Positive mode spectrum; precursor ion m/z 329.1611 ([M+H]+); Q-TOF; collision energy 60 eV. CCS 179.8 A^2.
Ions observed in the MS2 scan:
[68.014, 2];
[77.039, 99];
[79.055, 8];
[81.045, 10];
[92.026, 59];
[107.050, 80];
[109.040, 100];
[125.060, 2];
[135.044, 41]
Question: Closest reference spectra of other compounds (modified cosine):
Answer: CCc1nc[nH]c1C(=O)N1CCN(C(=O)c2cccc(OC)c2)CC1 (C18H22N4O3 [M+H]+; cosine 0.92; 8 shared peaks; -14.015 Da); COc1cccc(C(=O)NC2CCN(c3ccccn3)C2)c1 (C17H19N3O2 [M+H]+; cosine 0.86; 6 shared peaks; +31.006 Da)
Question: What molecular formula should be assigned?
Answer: C17H20N4O3
Question: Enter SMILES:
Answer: COc1cccc(C(=O)N2CCN(C(=O)c3nc[nH]c3C)CC2)c1
